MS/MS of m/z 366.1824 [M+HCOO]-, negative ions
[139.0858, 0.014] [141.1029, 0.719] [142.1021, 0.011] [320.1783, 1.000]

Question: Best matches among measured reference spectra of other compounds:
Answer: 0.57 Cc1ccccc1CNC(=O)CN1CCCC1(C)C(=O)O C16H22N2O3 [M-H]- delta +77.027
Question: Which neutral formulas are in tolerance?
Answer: C20H23N3O (+0.3 ppm), C10H21F2N9O (+1.5 ppm), C17H24FN3O2 (-3.3 ppm), C15H23F4N3 (+4.3 ppm), C10H24FN9S (-5.4 ppm); 17 CHNOPSFCl formulas within 10 ppm
Question: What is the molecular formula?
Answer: C17H24FN3O2
Question: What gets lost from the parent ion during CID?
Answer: CH2O2 (formic acid from the adduct) to 320.1783
Question: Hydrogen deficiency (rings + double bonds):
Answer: 7
Question: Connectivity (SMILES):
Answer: Cc1ccc(C(C)NC(=O)N2CCCC(CC(N)=O)C2)cc1F
Question: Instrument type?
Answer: Bruker timsTOF Pro 2
Question: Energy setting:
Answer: stepped 20/40/60 eV
Question: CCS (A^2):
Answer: 187.8
